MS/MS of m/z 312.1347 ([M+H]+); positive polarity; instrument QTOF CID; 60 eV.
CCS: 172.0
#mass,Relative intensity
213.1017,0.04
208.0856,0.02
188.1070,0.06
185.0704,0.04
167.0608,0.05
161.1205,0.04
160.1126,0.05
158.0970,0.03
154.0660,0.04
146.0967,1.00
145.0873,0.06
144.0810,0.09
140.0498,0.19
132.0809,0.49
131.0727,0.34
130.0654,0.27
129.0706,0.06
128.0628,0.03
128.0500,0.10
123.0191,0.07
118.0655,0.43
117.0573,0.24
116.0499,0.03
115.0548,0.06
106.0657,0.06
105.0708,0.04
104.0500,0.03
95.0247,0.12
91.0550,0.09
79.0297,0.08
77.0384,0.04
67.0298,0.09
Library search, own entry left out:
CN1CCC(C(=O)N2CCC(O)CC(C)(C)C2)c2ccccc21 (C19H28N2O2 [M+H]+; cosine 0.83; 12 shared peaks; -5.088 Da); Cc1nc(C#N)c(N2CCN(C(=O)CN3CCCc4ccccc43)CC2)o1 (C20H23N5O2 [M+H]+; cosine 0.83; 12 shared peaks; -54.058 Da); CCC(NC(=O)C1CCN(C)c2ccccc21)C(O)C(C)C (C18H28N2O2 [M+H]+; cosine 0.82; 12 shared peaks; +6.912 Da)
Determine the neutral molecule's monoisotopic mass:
311.1270
Elemental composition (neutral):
C17H17N3O3
Which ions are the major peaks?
146.0967 C10H12N+, 140.0498 C10H6N+, 132.0809 C9H10N+, 131.0727 C9H9N+, 130.0654 C9H8N+, 118.0655 C8H8N+, 117.0573 C8H7N+, 95.0247 C4H3N2O+
Output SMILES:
CC1CCCN(C(=O)c2cnc(C(=O)O)cn2)c2ccccc21
